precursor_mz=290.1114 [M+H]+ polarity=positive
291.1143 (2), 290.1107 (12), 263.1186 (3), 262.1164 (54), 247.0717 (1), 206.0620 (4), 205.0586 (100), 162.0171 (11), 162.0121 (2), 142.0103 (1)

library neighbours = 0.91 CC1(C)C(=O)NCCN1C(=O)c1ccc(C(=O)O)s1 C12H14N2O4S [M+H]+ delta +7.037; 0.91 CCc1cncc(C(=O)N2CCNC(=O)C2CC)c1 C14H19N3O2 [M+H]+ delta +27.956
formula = C12H14F3N3O2
fragments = 262.1164 C11H15F3N3O+, 205.0586 C8H8F3N2O+, 162.0171 C6H3F3NO+
smiles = CC1(C)C(=O)NCCN1C(=O)c1c[nH]c(C(F)(F)F)c1
instrument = Bruker timsTOF Pro 2
collision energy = 20 eV
ccs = 163.5
